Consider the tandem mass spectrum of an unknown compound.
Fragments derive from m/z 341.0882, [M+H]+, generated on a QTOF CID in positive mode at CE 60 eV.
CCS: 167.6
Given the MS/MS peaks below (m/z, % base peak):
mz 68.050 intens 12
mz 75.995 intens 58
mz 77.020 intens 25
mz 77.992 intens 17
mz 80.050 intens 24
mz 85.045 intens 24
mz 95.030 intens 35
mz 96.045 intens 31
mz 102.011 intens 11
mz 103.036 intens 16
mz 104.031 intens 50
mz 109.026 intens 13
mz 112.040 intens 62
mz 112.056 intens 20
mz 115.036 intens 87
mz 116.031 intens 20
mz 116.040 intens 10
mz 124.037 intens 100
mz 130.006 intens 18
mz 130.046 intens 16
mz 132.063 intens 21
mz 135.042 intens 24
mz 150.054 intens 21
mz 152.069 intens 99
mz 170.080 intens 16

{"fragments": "152.069 C6H9F3N+, 124.037 C4H5F3N+, 115.036 C6H5F2+", "formula": "C13H16ClF3N2O3", "rdbe": "5", "smiles": "C(F)(F)(F)C1(O)CCCN(C(=O)CCc2c(C)noc2Cl)C1"}
